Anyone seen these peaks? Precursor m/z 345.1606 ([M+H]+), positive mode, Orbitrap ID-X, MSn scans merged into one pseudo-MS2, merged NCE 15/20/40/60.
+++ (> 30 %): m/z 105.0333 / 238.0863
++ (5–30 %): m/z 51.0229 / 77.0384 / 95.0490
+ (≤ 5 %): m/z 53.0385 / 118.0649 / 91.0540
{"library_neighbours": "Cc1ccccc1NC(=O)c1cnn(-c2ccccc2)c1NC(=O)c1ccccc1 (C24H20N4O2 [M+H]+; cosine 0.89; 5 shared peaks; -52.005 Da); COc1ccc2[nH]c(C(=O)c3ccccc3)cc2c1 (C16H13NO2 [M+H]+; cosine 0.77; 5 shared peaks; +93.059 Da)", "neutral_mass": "344.1525", "formula": "C22H20N2O2", "fragments": "238.0863 C15H12NO2+, 105.0333 C7H5O+, 77.0384 C6H5+", "smiles": "CN(C(=O)c1ccccc1)c1ccccc1C(=O)NCc1ccccc1"}
